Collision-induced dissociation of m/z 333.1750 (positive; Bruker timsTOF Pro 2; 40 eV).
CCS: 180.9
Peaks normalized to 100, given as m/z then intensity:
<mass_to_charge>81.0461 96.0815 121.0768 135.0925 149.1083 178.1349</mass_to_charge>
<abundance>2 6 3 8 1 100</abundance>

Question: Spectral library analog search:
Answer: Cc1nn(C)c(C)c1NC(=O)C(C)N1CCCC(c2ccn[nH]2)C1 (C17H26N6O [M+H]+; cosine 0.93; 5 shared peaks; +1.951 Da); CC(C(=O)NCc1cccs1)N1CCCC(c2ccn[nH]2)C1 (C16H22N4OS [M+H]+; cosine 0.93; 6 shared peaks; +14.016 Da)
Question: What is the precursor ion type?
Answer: [M+H]+
Question: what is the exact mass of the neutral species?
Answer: 332.1671
Question: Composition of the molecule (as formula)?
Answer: C17H24N4OS
Question: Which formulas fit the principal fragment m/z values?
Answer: 178.1349 C10H16N3+; 135.0925 C8H11N2+; 121.0768 C7H9N2+; 96.0815 C6H10N+
Question: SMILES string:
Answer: CC(C(=O)NCCc1cccs1)N1CCCC(c2ccn[nH]2)C1
